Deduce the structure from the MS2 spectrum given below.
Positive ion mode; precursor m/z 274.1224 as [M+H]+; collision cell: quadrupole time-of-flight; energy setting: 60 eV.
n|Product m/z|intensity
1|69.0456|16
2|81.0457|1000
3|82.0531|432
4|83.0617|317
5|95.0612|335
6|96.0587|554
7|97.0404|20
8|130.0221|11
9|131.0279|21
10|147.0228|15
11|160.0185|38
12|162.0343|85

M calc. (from [M+H]+): 274.1224 - 1.0073 = 273.1151 Da
The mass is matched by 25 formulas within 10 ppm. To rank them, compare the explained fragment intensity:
C11H19N3O3S +1.5 ppm, 100%
C9H13F2N7O +0.6 ppm, 96%
C7H18F2N5O2P -5.5 ppm, 95%
C6H14F3N7O2 -3.6 ppm, 94%
The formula C11H19N3O3S best accounts for the observed fragments, at +1.5 ppm and RDBE 4.
Product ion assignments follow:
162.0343 C4H8N3O2S+, loss of C7H12O
160.0185 C4H6N3O2S+, loss of C7H14O
83.0617 C4H7N2+, loss of C7H13NO3S
82.0531 C4H6N2+, loss of C7H14NO3S
81.0457 C4H5N2+, loss of C7H15NO3S
The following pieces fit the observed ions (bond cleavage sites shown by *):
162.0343 *N(*)S(=O)(=O)c1cn(C)cn1
160.0185 *N(*)S(=O)(=O)c1cn(C)cn1
83.0617 *c1cn(C)cn1
82.0531 *c1cn(C)cn1
Final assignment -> 3-ethyl-3-methyl-4-[(1-methyl-1H-imidazol-4-yl)sulfonyl]morpholine, C11H19N3O3S, CCC1(C)COCCN1S(=O)(=O)c1cn(C)cn1
